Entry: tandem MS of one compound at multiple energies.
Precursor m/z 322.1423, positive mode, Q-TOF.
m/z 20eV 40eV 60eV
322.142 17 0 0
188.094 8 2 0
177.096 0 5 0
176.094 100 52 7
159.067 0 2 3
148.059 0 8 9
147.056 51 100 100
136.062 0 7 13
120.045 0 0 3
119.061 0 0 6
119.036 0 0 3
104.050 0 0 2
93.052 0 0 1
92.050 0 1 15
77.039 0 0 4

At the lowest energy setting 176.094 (C8H10N5+) is the base peak; at the highest, 147.056 (C8H7N2O+) is.
Which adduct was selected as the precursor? [M+H]+
Formula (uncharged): C16H15N7O
2D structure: O=c1[nH]c2ccc(CNc3ncnc4c3ncn4C3CC3)cc2[nH]1
So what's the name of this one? 5-{[(9-cyclopropyl-9H-purin-6-yl)amino]methyl}-2,3-dihydro-1H-1,3-benzodiazol-2-one
